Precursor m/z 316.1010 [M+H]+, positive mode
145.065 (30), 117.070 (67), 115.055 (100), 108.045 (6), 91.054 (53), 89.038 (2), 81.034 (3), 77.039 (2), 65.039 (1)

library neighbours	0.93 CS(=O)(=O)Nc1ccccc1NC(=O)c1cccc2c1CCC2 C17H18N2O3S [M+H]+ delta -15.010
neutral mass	315.0929
formula	C17H17NO3S
diagnostic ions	91.054 = benzyl/tropylium
smiles	c1c(C(=O)Nc2ccc(S(C)(=O)=O)cc2)ccc2c1CCC2
instrument	Bruker timsTOF Pro 2
collision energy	60 eV
ccs	183.4
